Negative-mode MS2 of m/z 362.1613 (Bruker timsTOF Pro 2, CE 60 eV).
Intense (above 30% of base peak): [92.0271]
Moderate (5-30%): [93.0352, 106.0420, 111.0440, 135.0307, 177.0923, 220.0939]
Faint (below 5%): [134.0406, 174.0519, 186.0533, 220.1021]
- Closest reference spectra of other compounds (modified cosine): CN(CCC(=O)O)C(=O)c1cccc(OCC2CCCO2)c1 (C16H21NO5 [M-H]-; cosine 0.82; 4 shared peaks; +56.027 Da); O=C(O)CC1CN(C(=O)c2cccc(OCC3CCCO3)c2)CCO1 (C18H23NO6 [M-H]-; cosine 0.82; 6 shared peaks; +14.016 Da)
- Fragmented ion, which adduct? [M-H]-
- What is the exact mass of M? 363.1682
- Neutral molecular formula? C19H25NO6
- Ion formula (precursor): C19H24NO6-
- Assign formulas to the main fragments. 177.0923 C11H13O2-; 111.0440 C6H7O2-; 106.0420 C7H6O-; 93.0352 C6H5O-; 92.0271 C6H4O-
- Report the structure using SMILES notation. O=C(O)CC1(NC(=O)c2ccc(OCC3CCCO3)cc2)CCOCC1
